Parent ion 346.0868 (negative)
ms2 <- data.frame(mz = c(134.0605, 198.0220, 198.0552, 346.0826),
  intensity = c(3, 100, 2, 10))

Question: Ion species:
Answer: [M-H]-
Question: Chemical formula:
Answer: C16H17N3O4S
Question: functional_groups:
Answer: amide, sulfonamide, benzene ring
Question: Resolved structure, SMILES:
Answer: CC(=O)Nc1ccc(S(=O)(=O)NNC(=O)c2cccc(C)c2)cc1
Question: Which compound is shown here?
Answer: N-(4-{[2-(3-methylbenzoyl)hydrazino]sulfonyl}phenyl)acetamide
Question: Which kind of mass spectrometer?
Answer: Orbitrap ID-X
Question: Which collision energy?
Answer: NCE 20%
